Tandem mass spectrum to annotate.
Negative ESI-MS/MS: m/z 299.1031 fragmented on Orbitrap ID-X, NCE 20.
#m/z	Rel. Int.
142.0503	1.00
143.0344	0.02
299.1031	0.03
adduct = [M-H]-
formula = C16H16N2O4
smiles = O=C(O)C1CCC1C(=O)NCc1c[nH]c(=O)c2ccccc12
